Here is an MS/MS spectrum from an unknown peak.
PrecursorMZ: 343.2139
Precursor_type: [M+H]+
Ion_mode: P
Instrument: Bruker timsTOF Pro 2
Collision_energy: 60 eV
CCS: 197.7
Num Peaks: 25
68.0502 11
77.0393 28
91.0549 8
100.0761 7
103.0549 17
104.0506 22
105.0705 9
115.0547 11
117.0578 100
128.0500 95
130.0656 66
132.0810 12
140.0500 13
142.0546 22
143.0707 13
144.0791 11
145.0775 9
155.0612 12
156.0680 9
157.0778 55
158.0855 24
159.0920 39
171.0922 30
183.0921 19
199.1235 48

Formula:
C19H26N4O2
Substructures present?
amide; methoxy; secondary amine; benzene ring; pyrrolidine; pyrazole
Identify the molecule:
(2R,4S)-4-methoxy-N-{[1-phenyl-3-(propan-2-yl)-1H-pyrazol-4-yl]methyl}pyrrolidine-2-carboxamide
Output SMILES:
COC1CNC(C(=O)NCc2cn(-c3ccccc3)nc2C(C)C)C1
